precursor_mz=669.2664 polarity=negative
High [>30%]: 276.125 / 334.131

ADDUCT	[2M-H]-
NEUTRAL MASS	335.1369
FORMULA	C17H21NO6
FRAGMENTS	334.131 C17H20NO6-, 276.125 C15H18NO4-
SMILES	O=C(O)COc1ccc(C(=O)N2CCOCC2C2CCCO2)cc1
INSTRUMENT	Bruker timsTOF Pro 2
COLLISION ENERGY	20/40/60 eV combined
CCS	241.9
